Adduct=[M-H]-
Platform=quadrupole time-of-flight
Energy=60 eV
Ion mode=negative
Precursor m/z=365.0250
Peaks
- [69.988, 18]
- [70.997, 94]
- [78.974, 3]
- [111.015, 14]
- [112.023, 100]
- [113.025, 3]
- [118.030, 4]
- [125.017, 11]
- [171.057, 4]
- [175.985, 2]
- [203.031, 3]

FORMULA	C13H13F3N2O3S2
SMILES	c1cccc(NS(=O)(=O)c2sc(C)nc2C)c1OCC(F)(F)F
NAME	2,4-dimethyl-N-[2-(2,2,2-trifluoroethoxy)phenyl]-1,3-thiazole-5-sulfonamide
